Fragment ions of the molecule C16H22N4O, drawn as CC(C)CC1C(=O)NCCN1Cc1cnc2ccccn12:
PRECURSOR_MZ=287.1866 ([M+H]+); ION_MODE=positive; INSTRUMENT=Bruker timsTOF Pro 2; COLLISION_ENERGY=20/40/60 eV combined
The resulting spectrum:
287.188 100 C16H23N4O+
119.061 63 C7H7N2+
113.072 50 C5H9N2O+
131.061 21 C8H7N2+
85.077 14 C4H9N2+
78.035 8 C5H4N+
141.139 5 C8H17N2+
133.076 4 C8H9N2+
84.045 3 C4H6NO+
169.134 3 C9H17N2O+
CCS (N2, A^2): 169.7
